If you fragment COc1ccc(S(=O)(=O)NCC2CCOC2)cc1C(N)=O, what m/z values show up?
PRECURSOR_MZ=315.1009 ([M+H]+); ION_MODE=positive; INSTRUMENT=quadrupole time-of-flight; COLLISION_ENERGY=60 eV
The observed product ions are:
over 30% at m/z 77.0382, 95.0492.
5 to 30% at m/z 67.0543, 78.0455, 79.0416, 92.0250, 107.0369, 120.0208, 122.0604, 123.0443, 134.0249, 134.0364, 135.0319, 135.0448, 136.0162, 150.0572, 151.0404.
up to 5% at m/z 92.0487, 105.0338, 133.0295.
CCS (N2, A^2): 165.9
